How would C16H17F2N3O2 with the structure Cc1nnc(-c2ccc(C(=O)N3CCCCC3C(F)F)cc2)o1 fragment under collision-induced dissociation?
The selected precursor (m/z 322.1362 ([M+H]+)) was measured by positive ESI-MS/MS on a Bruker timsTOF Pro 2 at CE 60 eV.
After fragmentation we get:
strong (>30%): 90.034
medium (5-30%): 118.029 146.025 77.039 159.056 187.051 104.026 159.104
CCS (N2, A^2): 177.2
